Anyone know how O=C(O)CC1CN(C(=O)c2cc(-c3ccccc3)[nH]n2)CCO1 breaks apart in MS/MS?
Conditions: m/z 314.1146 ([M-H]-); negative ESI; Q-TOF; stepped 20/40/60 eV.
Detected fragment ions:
strong (>30%): 143.0612 [C9H7N2-] 187.0513 270.1246 [C15H16N3O2-] 314.1141 [C16H16N3O4-]
medium (5-30%): 169.0766 183.0925 212.0826 [C12H10N3O-] 226.0983 [C13H12N3O-] 252.1138 [C15H14N3O-] 254.0933 [C14H12N3O2-]
weak (<5%): 86.0238 [C3H4NO2-] 170.0483 [C10H6N2O-] 181.0776 230.0930 [C12H12N3O2-]
CCS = 187.5
